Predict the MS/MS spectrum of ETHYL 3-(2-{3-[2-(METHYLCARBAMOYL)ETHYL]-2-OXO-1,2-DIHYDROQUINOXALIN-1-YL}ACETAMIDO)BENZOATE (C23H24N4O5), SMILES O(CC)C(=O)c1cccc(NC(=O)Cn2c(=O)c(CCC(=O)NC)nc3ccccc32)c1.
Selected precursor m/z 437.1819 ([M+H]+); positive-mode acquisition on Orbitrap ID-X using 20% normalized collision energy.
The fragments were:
Mass	intensity	assignment
173.071	2	C10H9N2O+
213.066	6	C12H9N2O2+
232.108	2	C12H14N3O2+
241.061	29	C13H9N2O3+
244.108	3	C13H14N3O2+
262.118	2
272.103	100	C14H14N3O3+
